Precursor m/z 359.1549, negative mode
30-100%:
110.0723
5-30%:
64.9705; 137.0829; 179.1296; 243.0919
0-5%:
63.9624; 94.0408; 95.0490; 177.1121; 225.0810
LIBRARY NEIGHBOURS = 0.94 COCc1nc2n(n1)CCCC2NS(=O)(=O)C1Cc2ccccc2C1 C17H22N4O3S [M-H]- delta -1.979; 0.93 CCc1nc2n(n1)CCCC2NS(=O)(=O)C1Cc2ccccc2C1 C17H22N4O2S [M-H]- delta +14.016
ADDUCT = [M-H]-
CANDIDATE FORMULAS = C18H24N4O2S (+0.5 ppm), C13H27F3N4S2 (-2.1 ppm), C14H26F2O8 (+7.2 ppm); 72 CHNOPSFCl formulas within 10 ppm
FORMULA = C18H24N4O2S
NAME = N-[2-(propan-2-yl)-5H,6H,7H,8H-[1,2,4]triazolo[1,5-a]pyridin-8-yl]-2,3-dihydro-1H-indene-2-sulfonamide
SMILES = C1c2ccccc2CC1S(=O)(=O)NC1CCCn2nc(C(C)C)nc21
INSTRUMENT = Bruker timsTOF Pro 2
COLLISION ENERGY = 40 eV
CCS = 188.6
